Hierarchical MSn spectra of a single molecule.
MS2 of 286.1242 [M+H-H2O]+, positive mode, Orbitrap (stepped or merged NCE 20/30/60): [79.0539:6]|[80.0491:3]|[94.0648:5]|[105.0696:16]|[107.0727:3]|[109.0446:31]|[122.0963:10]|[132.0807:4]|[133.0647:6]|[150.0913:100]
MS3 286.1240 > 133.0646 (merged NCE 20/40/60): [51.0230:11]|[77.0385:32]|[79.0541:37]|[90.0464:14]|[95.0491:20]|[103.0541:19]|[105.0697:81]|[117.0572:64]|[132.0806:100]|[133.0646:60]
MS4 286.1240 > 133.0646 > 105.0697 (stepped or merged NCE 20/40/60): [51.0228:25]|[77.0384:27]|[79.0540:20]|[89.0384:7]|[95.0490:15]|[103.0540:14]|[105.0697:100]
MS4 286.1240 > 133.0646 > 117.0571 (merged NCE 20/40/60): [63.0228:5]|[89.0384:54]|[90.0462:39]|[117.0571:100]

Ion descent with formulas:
C17H17FNO2+ -(C8H8FNO)-> C9H9O+ -(CO)-> C8H9+
Q: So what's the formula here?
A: C17H18FNO3
Q: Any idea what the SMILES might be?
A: O=C(Cc1ccc(F)cc1)NCC(O)(c1ccco1)C1CC1
